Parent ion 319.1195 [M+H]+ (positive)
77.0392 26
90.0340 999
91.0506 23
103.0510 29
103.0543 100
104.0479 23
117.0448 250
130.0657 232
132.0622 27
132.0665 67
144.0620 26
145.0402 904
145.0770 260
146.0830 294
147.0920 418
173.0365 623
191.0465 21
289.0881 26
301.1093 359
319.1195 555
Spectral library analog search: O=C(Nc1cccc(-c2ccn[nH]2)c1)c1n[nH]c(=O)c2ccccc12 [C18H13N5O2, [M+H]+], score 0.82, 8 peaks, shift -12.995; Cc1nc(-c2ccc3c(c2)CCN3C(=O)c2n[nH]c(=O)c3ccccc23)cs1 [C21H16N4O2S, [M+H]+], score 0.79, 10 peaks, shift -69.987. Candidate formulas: C18H14N4O2 (+1.7 ppm), C13H14F4N4O (+5.8 ppm), C11H11FN10O (+6.6 ppm); 60 CHNOPSFCl formulas within 10 ppm. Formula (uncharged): C18H14N4O2. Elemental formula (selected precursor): C18H15N4O2+. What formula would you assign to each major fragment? 301.1093 C18H13N4O+, 173.0365 C9H5N2O2+, 147.0920 C9H11N2+, 146.0830 C9H10N2+, 145.0770 C9H9N2+, 145.0402 C8H5N2O+, 130.0657 C9H8N+, 117.0448 C7H5N2+. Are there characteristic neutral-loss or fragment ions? 77.0392 = phenyl. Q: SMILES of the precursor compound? Cc1cc2cc(NC(=O)c3n[nH]c(=O)c4ccccc34)ccc2[nH]1. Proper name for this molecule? N-(2-methyl-1H-indol-5-yl)-4-oxo-3,4-dihydrophthalazine-1-carboxamide. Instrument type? Bruker timsTOF Pro 2. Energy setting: stepped 20/40/60 eV. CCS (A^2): 176.9.
